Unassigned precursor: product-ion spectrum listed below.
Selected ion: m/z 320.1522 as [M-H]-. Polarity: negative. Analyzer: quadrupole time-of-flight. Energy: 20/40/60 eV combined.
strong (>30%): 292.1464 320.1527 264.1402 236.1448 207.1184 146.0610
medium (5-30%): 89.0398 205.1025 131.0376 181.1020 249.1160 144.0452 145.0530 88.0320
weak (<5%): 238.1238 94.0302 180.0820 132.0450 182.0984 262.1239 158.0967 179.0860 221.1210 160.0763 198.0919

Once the [M-H]- adduct is accounted for, M = 320.1522 + 1.0073 = 321.1595 Da.
Candidates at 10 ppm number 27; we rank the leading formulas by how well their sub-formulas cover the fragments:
C18H19N5O +1.6 ppm, 100%
C15H20FN5O2 -2.0 ppm, 100%
C16H24N3O2P -3.5 ppm, 96%
Candidate C18H19N5O preferred (+1.6 ppm, RDBE 12); candidates such as C15H20FN5O2 achieve the same coverage only with more heteroatom kinds.
Assigned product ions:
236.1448 C17H18N-, loss of CN4O
146.0610 C9H8NO-, loss of C9H10N4
145.0530 C7H5N4-, loss of C11H13NO
144.0452 C9H6NO-, loss of C9H12N4
89.0398 C7H5-, loss of C11H13N5O
Substructures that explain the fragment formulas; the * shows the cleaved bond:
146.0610 *CN(C)C(=O)c1ccc(*)cc1
145.0530 *c1ccc(-c2nnn[nH]2)cc1
144.0452 *CN(C)C(=O)c1ccc(*)cc1
Compound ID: N-[(2,4-dimethylphenyl)methyl]-N-methyl-4-(1H-1,2,3,4-tetrazol-5-yl)benzamide; molecular formula C18H19N5O; SMILES Cc1ccc(CN(C)C(=O)c2ccc(-c3nnn[nH]3)cc2)c(C)c1
